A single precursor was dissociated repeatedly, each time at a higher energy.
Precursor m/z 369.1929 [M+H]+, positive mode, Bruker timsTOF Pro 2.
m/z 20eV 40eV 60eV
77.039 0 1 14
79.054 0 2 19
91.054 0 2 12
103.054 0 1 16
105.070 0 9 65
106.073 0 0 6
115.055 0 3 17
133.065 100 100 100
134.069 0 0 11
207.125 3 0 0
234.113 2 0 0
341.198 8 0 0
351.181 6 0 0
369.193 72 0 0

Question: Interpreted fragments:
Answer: 133.065 C9H9O+; 115.055 C9H7+; 105.070 C8H9+; 103.054 C8H7+; 91.054 C7H7+; 79.054 C6H7+; 77.039 C6H5+
Question: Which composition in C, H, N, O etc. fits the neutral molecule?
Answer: C20H24N4O3
Question: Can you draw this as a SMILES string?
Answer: COC1CC(c2nc(C3CC3)n[nH]2)N(C(=O)C2OCCc3ccccc32)C1
